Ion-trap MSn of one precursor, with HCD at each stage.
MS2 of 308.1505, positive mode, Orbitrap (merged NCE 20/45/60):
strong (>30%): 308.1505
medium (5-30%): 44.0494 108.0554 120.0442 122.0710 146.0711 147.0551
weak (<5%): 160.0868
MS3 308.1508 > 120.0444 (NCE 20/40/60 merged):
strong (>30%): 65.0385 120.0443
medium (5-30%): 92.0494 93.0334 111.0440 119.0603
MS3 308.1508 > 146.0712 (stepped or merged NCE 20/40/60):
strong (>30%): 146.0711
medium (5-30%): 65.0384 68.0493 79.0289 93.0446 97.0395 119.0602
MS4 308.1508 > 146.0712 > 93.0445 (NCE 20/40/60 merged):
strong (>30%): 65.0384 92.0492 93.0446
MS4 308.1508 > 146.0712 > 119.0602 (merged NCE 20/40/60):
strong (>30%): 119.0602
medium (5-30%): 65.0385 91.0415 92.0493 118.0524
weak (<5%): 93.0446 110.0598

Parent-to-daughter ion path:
C17H18N5O+ -(C10H12N4)-> C7H6NO+
C17H18N5O+ -(C9H10N2O)-> C8H8N3+ -(C3H3N)-> C5H5N2+
C17H18N5O+ -(C9H10N2O)-> C8H8N3+ -(CHN)-> C7H7N2+
Ionization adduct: [M+H]+. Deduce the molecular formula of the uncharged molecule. C17H17N5O. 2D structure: c1cnc(N2CC3CN(c4nc5ccccc5o4)CC3C2)nc1.
